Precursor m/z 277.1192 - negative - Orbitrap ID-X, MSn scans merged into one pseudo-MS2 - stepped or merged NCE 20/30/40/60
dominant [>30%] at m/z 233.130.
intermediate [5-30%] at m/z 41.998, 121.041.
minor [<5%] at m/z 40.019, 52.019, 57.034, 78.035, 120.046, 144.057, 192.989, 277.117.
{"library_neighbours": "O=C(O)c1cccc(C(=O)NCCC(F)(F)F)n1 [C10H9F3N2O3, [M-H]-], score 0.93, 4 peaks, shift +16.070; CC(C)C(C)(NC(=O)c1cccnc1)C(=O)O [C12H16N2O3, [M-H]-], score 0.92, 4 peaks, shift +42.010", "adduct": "[M-H]-", "formula": "C14H18N2O4", "precursor_ion": "C14H17N2O4-", "fragments": "233.130 C13H17N2O2-, 121.041 C6H5N2O-, 78.035 C5H4N-, 41.998 CNO-", "neutral_losses": "CO2 (carbon dioxide) to 233.130", "smiles": "CC1(C)CC(NC(=O)c2cccc(C(=O)O)n2)CCO1"}
